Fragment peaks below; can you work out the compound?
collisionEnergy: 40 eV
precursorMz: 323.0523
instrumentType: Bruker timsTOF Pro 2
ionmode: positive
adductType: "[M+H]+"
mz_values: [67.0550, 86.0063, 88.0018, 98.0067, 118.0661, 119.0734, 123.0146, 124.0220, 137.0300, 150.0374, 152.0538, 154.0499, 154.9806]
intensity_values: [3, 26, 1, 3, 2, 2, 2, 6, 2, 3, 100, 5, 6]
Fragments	154.9806 C6H3O3S+; 152.0538 C8H10NS+; 150.0374 C8H8NS+; 124.0220 C6H6NS+; 86.0063 C3H4NS+
Formula	C14H14N2O3S2
Smiles	O=C(O)c1ccc(C(=O)NC2(c3nccs3)CCCC2)s1
